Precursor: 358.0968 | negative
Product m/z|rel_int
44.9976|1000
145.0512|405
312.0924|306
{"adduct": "[M+HCOO]-", "candidate_formulas": "C13H17FN3O3P (-1.8 ppm), C9H17ClF5N3O (+1.8 ppm), C15H15N5OS (-3.6 ppm); 24 CHNOPSFCl formulas within 5 ppm", "formula": "C15H15N5OS", "precursor_ion": "C16H16N5O3S-", "fragments": "312.0924 C15H14N5OS-", "neutral_losses": "CH2O2 (formic acid from the adduct) to 312.0924", "groups": "amide; thiophene; pyrazole", "smiles": "O=C(Cc1ccsc1)NCCn1ccc(-c2cnccn2)n1", "instrument": "Orbitrap ID-X", "collision_energy": "merged NCE 15/20/60"}
